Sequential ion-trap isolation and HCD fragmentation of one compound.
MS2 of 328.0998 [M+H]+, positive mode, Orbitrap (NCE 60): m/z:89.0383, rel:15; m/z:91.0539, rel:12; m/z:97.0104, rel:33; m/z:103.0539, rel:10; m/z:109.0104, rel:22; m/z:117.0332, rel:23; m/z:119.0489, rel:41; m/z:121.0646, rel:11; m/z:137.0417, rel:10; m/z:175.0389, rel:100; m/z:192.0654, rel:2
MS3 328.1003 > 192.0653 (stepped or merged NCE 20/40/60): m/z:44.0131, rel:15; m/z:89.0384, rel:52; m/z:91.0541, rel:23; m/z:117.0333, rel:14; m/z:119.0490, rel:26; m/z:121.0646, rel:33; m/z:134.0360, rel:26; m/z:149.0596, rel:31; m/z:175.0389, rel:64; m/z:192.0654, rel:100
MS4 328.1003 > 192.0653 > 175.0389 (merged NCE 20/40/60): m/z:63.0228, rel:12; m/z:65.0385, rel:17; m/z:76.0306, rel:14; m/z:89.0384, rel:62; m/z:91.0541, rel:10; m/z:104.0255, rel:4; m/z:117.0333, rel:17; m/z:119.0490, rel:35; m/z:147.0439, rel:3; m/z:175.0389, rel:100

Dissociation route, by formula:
C18H18NO3S+ -(C8H8S)-> C10H10NO3+ -(H3N)-> C10H7O3+
Formula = C18H17NO3S
Smiles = COc1cccc2cc(C(=O)NCC3(c4ccsc4)CC3)oc12
